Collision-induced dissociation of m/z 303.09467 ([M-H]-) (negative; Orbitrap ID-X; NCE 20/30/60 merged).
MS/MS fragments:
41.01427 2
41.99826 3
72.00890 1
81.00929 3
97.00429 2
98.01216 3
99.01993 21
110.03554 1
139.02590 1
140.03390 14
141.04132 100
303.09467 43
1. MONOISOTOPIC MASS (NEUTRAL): 304.1019
2. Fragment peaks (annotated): 141.04132 C4H5N4O2-; 140.03390 C4H4N4O2-
3. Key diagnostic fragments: 41.99826 = cyanate
4. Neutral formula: C10H16N4O7
5. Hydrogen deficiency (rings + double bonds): 5
6. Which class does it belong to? Organic oxygen compounds / Organooxygen compounds
7. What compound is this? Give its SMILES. Nc1nc(=O)c(OC2OC(CO)C(O)C(O)C2O)c(N)[nH]1
8. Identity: Vicine
9. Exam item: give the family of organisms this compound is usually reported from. Fabaceae
